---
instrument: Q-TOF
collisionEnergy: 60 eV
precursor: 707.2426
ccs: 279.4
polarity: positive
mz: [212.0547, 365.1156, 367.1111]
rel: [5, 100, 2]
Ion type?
[2M+Na]+
What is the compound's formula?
C16H18N6OS
Main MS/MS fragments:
365.1156 C16H18N6NaOS+, 212.0547 C8H7N5NaO+
Annotated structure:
Cc1ccnc2nc(C(=O)NCCc3nc4c(s3)CCCC4)nn12
Identify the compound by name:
7-methyl-N-[2-(4,5,6,7-tetrahydro-1,3-benzothiazol-2-yl)ethyl]-[1,2,4]triazolo[1,5-a]pyrimidine-2-carboxamide
